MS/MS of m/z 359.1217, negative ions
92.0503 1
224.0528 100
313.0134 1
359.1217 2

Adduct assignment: [M-H]-. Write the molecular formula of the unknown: C19H18F2N2O3. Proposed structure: c1c(F)cc(CNC(=O)C2CC(=O)N(c3ccc(OC)cc3)C2)cc1F. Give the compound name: N-[(3,5-difluorophenyl)methyl]-1-(4-methoxyphenyl)-5-oxopyrrolidine-3-carboxamide. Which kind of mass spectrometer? Orbitrap ID-X. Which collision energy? 15% (normalized).
